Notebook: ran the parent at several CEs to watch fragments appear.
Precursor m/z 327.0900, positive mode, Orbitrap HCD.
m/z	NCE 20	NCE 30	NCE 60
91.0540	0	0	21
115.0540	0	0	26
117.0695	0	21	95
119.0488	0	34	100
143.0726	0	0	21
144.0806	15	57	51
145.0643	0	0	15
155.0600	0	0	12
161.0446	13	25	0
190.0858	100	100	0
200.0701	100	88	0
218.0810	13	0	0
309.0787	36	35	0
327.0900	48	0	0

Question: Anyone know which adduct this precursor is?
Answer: [M+H]+
Question: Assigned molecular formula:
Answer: C18H15ClN2O2
Question: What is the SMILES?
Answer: Cc1ccc(-c2cc(CC(=O)Nc3ccc(Cl)cc3)no2)cc1
